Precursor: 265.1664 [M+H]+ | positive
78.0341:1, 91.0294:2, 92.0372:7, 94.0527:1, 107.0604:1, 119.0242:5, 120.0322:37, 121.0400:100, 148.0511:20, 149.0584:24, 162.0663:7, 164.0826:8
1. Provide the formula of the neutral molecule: C13H20N4O2
2. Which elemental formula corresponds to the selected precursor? C13H21N4O2+
3. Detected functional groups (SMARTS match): methoxy, urea, pyridine
4. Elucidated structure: COC1(C)CN(C(=O)Nc2ccc(N(C)C)nc2)C1
5. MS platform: Bruker timsTOF Pro 2
6. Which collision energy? 60 eV
7. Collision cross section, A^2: 167.7
